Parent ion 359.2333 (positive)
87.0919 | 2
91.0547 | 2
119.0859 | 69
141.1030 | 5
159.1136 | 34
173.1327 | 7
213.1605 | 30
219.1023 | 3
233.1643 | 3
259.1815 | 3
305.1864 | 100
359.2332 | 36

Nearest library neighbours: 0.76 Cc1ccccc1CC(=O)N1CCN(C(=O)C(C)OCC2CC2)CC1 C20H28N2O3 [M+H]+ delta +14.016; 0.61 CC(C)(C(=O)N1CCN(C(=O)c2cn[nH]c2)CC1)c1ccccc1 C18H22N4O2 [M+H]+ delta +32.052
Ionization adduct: [M+H]+
Formula: C21H30N2O3
What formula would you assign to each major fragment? 305.1864 C17H25N2O3+; 213.1605 C11H21N2O2+; 159.1136 C7H15N2O2+; 141.1030 C7H13N2O+; 119.0859 C9H11+
Annotation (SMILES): CC(OCC1CC1)C(=O)N1CCN(C(=O)C(C)(C)c2ccccc2)CC1
Instrument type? Bruker timsTOF Pro 2
Collision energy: 20 eV
Collision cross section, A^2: 191.3
